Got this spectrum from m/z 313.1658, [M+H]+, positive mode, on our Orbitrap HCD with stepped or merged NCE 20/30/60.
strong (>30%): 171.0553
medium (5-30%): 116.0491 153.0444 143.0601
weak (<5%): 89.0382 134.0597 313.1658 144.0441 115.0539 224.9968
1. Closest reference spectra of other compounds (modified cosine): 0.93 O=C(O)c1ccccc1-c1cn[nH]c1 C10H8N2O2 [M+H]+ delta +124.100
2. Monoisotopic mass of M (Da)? 312.1586
3. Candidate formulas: C13H25FO7 (+0.3 ppm), C17H20N4O2 (-0.3 ppm), C10H20N10S (-2.5 ppm), C16H24O6 (+4.0 ppm); 17 CHNOPSFCl formulas within 5 ppm
4. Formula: C17H20N4O2
5. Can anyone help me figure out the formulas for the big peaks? 171.0553 C10H7N2O+, 153.0444 C10H5N2+, 143.0601 C9H7N2+, 116.0491 C8H6N+, 89.0382 C7H5+
6. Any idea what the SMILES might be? CC(=O)N1CCC(NC(=O)c2ccccc2-c2cn[nH]c2)CC1
